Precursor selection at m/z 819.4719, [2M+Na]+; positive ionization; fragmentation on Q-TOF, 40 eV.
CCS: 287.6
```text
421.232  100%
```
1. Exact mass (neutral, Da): 398.2417
2. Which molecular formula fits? C20H34N2O6
3. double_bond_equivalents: 5
